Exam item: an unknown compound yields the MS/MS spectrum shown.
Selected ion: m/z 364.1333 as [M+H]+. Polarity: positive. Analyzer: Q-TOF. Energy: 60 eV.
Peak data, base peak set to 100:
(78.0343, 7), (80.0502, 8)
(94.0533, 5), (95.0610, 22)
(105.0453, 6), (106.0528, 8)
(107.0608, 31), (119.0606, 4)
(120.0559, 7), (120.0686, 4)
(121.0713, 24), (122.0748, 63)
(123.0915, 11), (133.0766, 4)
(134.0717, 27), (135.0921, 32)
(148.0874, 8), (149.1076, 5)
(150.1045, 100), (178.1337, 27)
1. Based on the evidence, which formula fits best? C17H21N3O4S
2. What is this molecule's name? N-{[6-(diethylamino)pyridin-3-yl]methyl}-1,3-dioxaindane-4-sulfonamide
3. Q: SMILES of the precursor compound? CCN(CC)c1ccc(CNS(=O)(=O)c2cccc3c2OCO3)cn1
